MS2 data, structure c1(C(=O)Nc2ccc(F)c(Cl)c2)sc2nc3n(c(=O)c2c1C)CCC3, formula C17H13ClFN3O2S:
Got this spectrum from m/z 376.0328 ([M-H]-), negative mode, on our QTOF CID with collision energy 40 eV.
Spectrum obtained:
dominant: 145.0774	205.0440
intermediate: 94.9968
minor: 169.9816	177.0124	177.0496
CCS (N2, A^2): 189.2
